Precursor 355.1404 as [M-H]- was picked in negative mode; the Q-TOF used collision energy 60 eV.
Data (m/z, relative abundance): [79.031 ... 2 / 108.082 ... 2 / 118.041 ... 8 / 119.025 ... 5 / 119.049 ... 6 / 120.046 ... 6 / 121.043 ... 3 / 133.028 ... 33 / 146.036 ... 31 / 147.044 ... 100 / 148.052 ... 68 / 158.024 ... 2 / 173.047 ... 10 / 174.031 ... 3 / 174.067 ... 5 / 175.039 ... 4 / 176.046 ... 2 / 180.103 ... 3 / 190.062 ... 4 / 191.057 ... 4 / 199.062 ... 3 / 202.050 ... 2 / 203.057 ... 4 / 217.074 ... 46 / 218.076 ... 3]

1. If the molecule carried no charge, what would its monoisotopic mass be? 356.1485
2. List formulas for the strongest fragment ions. 217.074 C10H9N4O2-, 148.052 C7H6N3O-, 147.044 C9H7O2-
3. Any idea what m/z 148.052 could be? C7H6N3O-
4. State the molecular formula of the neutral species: C18H20N4O4
5. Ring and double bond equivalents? 11
6. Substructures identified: amide; phenol; methoxy; pyridine; pyrrolidine; furan; pyrazole
7. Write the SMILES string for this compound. COCc1ccc(C2CCCN2C(=O)c2cnc3c(cnn3C)c2O)o1
